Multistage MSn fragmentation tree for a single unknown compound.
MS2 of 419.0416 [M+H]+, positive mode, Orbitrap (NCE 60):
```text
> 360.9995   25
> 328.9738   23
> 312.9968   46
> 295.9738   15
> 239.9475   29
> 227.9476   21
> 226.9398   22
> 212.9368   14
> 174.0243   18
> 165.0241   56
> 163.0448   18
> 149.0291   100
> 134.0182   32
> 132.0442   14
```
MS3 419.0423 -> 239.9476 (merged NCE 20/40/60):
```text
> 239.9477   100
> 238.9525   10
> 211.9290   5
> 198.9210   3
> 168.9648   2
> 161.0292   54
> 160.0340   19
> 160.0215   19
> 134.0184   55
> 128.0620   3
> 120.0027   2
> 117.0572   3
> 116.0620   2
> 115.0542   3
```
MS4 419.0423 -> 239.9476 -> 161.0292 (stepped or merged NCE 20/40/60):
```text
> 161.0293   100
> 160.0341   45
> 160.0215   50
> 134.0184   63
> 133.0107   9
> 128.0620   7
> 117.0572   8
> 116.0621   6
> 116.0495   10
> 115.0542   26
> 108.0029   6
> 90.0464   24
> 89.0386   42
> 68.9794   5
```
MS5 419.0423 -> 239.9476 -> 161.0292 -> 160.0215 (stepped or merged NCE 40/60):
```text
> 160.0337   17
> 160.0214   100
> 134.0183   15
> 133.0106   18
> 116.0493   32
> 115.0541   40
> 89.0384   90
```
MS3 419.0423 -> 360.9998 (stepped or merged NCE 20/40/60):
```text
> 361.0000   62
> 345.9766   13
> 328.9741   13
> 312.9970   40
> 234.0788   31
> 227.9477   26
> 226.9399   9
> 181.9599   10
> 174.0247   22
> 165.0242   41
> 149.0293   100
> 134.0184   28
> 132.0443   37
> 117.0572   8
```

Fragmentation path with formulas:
C19H20BrN2O2S+ -(C3H6O)-> C16H14BrN2OS+
1. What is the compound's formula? C19H19BrN2O2S
2. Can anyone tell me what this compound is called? 3-(4-(4-bromophenyl)-2-[(2-methoxyphenyl)imino]-1,3-thiazol-3(2H)-yl)-1-propanol
3. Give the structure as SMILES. c1(=Nc2ccccc2OC)scc(-c2ccc(Br)cc2)n1CCCO
